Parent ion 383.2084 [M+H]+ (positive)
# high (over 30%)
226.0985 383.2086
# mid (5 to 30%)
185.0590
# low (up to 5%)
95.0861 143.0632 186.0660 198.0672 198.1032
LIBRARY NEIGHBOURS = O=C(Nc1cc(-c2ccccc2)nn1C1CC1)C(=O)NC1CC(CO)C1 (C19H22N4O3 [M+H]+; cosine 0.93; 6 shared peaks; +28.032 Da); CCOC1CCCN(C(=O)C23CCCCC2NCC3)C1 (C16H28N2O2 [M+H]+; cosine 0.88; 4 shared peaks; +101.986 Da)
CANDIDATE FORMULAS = C13H28ClFN8O2 (+0.9 ppm), C12H28FN8O3P (+1.4 ppm), C21H26N4O3 (+1.7 ppm), C13H27FN6O6 (+9.2 ppm); 61 CHNOPSFCl formulas within 10 ppm
FORMULA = C21H26N4O3
PRECURSOR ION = C21H27N4O3+
SMILES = CC1CC(NC(=O)C(=O)Nc2cc(-c3ccccc3)nn2C2CC2)CCC1O
INSTRUMENT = Bruker timsTOF Pro 2
COLLISION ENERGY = 20/40/60 eV combined
CCS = 208.2
